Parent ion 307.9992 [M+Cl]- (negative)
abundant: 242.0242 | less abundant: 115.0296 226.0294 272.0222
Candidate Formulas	C8H9Cl2N7 (+0.5 ppm), C13H8ClN3O2 (-2.6 ppm), C8H5F2N5O4 (-4.3 ppm), C6H13ClFN5S2 (+4.8 ppm); 17 CHNOPSFCl formulas within 5 ppm
Formula	C13H8ClN3O2
Fragments	272.0222 C13H7ClN3O2-; 242.0242 C13H7ClN2O-; 226.0294 C13H7ClN2-; 115.0296 C7H3N2-
Smiles	O=[N+]([O-])c1ccc2nc(-c3ccc(Cl)cc3)[nH]c2c1
Instrument	Orbitrap ID-X
Collision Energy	NCE 60
